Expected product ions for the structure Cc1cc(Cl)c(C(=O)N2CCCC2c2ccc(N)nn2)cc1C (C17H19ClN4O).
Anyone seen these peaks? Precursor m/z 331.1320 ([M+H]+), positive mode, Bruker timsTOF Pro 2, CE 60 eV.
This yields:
ABUNDANT (30-100%)	77.0387	103.0544	104.0618	133.0638	139.0316	167.0263
